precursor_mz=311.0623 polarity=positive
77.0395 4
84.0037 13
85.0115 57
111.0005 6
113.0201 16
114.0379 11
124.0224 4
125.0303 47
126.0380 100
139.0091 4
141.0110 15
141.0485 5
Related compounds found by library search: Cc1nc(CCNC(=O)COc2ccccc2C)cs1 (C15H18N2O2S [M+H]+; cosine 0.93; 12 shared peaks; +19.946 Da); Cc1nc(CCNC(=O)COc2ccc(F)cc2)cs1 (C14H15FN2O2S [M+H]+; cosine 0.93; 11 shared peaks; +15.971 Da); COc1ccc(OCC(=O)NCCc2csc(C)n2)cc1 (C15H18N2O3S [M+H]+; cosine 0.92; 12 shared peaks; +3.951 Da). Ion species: [M+H]+. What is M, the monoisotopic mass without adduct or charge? 310.0543. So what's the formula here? C14H15ClN2O2S. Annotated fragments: 126.0380 C6H8NS+, 125.0303 C6H7NS+, 114.0379 C5H8NS+. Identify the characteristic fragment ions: 77.0395 = phenyl. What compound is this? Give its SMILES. Cc1nc(CCNC(=O)COc2ccccc2Cl)cs1. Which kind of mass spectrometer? Bruker timsTOF Pro 2. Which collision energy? 40 eV. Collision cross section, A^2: 170.6.
